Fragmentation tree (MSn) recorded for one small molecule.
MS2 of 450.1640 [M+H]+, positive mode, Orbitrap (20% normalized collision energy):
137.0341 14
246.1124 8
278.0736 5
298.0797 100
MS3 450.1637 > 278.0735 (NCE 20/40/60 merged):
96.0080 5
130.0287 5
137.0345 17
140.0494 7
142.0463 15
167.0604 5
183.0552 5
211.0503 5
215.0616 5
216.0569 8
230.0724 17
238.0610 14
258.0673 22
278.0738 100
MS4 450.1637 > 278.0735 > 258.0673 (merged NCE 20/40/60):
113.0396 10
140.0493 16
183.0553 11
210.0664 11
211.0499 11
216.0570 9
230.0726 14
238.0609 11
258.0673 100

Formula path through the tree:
C22H23F3N3O4+ -(C9H13FO2)-> C13H10F2N3O2+ -(FH)-> C13H9FN3O2+
1. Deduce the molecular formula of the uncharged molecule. C22H22F3N3O4
2. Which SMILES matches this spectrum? COCCOc1ccc(C2NC(=O)NC(C)=C2C(=O)Nc2ccccc2C(F)(F)F)cc1
